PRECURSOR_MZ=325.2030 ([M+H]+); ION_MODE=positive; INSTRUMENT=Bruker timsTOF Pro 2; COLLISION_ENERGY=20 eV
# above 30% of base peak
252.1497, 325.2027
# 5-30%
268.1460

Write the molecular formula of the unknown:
C19H24N4O
Enter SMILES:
Cc1cc(Cn2nc(C)c(C3COCCN3C)c2C)ccc1C#N
